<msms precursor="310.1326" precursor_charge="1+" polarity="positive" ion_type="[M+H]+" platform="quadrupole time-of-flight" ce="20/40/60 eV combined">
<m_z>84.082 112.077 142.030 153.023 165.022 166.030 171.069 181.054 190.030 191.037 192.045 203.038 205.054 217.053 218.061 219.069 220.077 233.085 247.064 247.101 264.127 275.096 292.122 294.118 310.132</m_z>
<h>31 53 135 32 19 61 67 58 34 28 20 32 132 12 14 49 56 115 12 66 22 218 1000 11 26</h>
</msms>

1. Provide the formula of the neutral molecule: C15H20ClN3O2
2. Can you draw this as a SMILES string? CCNc1ccc(Cl)cc1NC(=O)C1CCCCC(=O)N1
